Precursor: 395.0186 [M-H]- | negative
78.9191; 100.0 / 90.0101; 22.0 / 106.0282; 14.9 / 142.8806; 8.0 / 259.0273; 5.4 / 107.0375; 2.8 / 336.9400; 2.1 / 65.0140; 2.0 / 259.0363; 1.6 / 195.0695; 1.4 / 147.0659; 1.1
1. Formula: C15H17BrN4O2S
2. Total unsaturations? 9
3. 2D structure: Cc1ccc(S(=O)(=O)Nc2nn(C(C)(C)C)cc2C#N)c(Br)c1
4. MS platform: Bruker timsTOF Pro 2
5. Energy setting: 60 eV
6. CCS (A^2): 182.2
